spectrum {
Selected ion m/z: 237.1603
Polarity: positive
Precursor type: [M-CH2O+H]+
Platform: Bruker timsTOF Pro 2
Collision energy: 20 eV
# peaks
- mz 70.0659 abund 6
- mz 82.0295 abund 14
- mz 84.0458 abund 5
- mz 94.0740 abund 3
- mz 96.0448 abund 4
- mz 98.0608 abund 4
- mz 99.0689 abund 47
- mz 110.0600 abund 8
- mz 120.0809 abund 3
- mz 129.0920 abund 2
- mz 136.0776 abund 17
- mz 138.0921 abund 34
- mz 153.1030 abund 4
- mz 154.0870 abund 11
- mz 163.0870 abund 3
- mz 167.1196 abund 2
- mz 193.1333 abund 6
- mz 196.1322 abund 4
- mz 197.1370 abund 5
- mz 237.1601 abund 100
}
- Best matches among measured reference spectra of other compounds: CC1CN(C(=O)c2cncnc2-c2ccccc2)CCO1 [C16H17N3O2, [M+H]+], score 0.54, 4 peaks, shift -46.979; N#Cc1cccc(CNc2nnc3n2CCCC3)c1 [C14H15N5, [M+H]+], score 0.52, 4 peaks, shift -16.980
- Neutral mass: 266.1630
- Formulas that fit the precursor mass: C14H22N2O3 (+2.1 ppm), C12H24F2N2S (+2.9 ppm), C8H23N6O2P (+5.9 ppm), C12H19FN6 (-7.3 ppm); 12 CHNOPSFCl formulas within 10 ppm
- Molecular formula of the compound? C14H22N2O3
- Best-matching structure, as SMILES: CNC(=O)CC1(O)CCCN(C(=O)C2CC=CC2)C1
- Can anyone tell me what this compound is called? 2-[1-(cyclopent-3-ene-1-carbonyl)-3-hydroxypiperidin-3-yl]-N-methylacetamide
